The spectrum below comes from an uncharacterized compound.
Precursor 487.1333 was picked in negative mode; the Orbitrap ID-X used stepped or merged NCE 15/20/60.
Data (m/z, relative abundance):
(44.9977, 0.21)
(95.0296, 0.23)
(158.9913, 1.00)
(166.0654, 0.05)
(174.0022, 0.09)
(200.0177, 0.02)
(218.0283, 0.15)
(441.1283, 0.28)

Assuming [M+HCOO]-, what neutral mass results? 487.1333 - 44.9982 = 442.1351 Da.
formula_candidates=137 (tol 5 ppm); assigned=C23H23FN2O4S; error=-2.6 ppm; rdbe=13
The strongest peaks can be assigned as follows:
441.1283 C23H22FN2O4S-, loss of formic acid from the adduct (CH2O2)
218.0283 C11H8NO2S-, loss of C13H16FNO4
174.0022 C9H4NOS-, loss of C15H20FNO5
95.0296 C6H4F-, loss of C18H20N2O6S
Substructure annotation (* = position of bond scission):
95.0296 *c1ccc(F)cc1
Match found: C23H23FN2O4S / O=S(=O)(c1ccc(F)cc1)N(CCO)CC(O)Cn1c2ccccc2c2ccccc21
